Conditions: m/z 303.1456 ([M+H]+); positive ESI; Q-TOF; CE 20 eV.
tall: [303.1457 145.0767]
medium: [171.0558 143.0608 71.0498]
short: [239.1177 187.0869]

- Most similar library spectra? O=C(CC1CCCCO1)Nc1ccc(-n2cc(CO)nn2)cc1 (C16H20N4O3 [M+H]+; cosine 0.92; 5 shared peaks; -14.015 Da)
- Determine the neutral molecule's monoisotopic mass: 302.1379
- Suggest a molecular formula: C15H18N4O3
- What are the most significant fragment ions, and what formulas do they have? 143.0608 C9H7N2+, 71.0498 C4H7O+
- Functional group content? amide, alcohol, benzene ring
- Elucidated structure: O=C(CC1CCCO1)Nc1ccc(-n2cc(CO)nn2)cc1
